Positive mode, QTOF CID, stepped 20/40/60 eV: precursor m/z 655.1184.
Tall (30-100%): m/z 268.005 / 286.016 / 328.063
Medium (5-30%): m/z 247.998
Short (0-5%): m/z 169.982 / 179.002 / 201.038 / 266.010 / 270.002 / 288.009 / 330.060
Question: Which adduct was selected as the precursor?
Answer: [2M+H]+
Question: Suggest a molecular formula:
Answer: C12H13F4NO3S
Question: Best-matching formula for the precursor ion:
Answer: C24H27F8N2O6S2+
Question: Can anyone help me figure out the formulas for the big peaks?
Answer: 286.016 C9H8F4NO3S+; 247.998 C9H5F3NO2S+
Question: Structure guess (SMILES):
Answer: c1(S(=O)(=O)C(C)C)ccc(F)c(C(=O)NCC(F)(F)F)c1
Question: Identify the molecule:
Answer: 2-fluoro-5-(propane-2-sulfonyl)-N-(2,2,2-trifluoroethyl)benzamide
